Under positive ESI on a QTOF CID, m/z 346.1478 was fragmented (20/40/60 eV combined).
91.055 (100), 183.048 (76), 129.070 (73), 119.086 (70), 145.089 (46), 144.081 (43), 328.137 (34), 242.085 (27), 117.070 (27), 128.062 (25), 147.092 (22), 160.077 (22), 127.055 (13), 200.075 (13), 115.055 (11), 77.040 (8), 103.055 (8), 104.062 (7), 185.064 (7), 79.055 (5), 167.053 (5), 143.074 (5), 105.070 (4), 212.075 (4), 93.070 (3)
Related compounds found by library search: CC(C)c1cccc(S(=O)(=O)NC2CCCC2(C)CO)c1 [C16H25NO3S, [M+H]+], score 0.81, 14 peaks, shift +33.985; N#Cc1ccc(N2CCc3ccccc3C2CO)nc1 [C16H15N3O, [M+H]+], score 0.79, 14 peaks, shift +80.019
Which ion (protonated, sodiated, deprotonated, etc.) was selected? [M+H]+
Which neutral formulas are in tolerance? C19H23NO3S (+1.9 ppm), C13H23ClF3N3O2 (-7.4 ppm), C15H27Cl2F2NO (-9.4 ppm); 59 CHNOPSFCl formulas within 10 ppm
Suggest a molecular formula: C19H23NO3S
Major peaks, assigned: 183.048 C9H11O2S+, 129.070 C10H9+, 91.055 C7H7+
Report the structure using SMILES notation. C(C)(C)c1ccc(S(=O)(=O)N2CC(O)CC2c2ccccc2)cc1
